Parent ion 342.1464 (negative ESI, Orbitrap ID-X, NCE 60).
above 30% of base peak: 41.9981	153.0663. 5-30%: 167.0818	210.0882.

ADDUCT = [M-H]-
NEUTRAL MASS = 343.1532
PRECURSOR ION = C18H20N3O4-
FORMULA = C18H21N3O4
RDBE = 10
SMILES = O=C(CN1C(=O)NC2(CCCC2)C1=O)NC1c2ccccc2CC1O
